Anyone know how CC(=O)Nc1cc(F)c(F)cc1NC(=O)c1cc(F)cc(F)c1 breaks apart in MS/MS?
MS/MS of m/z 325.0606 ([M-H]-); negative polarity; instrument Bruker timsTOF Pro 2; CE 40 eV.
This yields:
93.0144(5), 113.0215(12), 149.0162(3), 169.0220(100), 265.0402(67), 283.0510(22)
Ion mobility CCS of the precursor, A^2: 164.7
